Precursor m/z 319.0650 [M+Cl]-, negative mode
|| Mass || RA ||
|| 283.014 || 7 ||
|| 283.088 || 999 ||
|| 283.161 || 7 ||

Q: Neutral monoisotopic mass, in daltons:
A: 284.0961
Q: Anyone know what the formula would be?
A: C16H13FN2O2
Q: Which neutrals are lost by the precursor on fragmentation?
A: ClH (hydrogen chloride) to 283.088
Q: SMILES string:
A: O=C(NCc1cccc(O)c1)c1cc2cc(F)ccc2[nH]1
Q: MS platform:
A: Orbitrap ID-X
Q: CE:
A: 20% (normalized)
